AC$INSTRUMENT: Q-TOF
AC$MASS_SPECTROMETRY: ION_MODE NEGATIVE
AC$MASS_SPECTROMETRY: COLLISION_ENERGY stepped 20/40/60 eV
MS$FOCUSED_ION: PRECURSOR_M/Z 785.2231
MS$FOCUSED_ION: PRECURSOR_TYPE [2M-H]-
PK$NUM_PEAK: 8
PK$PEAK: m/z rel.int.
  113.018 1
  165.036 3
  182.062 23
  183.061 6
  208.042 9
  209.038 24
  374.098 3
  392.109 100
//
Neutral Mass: 393.1159
Formula: C18H20FN3O4S
Precursor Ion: C36H39F2N6O8S2-
Fragments: 392.109 C18H19FN3O4S-, 208.042 C10H7FNO3-, 182.062 C9H9FNO2-
Rdbe: 10
Groups: carboxylic acid, amide, benzene ring, thiazole, aryl fluoride
Smiles: CC(C)C(=O)Nc1nc(CC(=O)NC(Cc2ccc(F)cc2)C(=O)O)cs1
Name: 3-(4-fluorophenyl)-2-{2-[2-(2-methylpropanamido)-1,3-thiazol-4-yl]acetamido}propanoic acid
